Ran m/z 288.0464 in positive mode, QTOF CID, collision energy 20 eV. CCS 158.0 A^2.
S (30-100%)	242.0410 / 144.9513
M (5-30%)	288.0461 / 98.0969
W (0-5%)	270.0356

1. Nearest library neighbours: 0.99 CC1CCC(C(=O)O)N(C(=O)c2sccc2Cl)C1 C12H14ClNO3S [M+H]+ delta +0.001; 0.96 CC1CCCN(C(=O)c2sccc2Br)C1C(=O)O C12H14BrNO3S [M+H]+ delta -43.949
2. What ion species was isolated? [M+H]+
3. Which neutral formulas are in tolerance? C12H14ClNO3S (+2.9 ppm), C10H16ClF2NS2 (+3.7 ppm), C6H15ClN5O2PS (+6.5 ppm), C13H6F5NO (+7.6 ppm), C7H12ClF2N5OS (-9.7 ppm); 48 CHNOPSFCl formulas within 10 ppm
4. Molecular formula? C12H14ClNO3S
5. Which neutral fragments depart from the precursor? CH2O2 (formic acid (or H2O + CO)) to 242.0410
6. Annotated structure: CC1CCCN(C(=O)c2ccc(Cl)s2)C1C(=O)O
